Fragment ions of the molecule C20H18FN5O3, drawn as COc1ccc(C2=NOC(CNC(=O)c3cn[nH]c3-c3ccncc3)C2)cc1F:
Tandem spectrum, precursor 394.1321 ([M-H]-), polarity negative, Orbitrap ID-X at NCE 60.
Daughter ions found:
| m/z | rel. int. | ion |
|---|---|---|
| 144.056 | 100 | C8H6N3- |
| 199.062 | 17 | C10H7N4O- |
| 115.042 | 16 |  |
| 143.048 | 13 | C8H5N3- |
| 136.020 | 9 |  |
| 116.050 | 8 | C8H6N- |
| 41.998 | 7 | CNO- |
| 169.051 | 7 | C9H5N4- |
| 118.029 | 6 | C7H4NO- |
| 171.043 | 4 | C9H5N3O- |
| 102.034 | 4 | C7H4N- |
| 189.046 | 4 |  |
